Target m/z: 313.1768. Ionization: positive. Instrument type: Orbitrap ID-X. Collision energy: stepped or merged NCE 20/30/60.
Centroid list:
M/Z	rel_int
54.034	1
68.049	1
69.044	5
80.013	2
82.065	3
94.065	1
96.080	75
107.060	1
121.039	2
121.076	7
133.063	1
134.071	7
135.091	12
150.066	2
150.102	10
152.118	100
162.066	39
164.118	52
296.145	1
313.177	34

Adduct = [M+H]+
Precursor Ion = C16H21N6O+
Fragments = 164.118 C9H14N3+; 162.066 C8H8N3O+; 152.118 C8H14N3+; 135.091 C8H11N2+; 96.080 C6H10N+
Formula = C16H20N6O
Rdbe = 10
Smiles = O(C)c1ccc2[nH]c(CN3CCC(c4ncc[nH]4)CC3)nc2n1
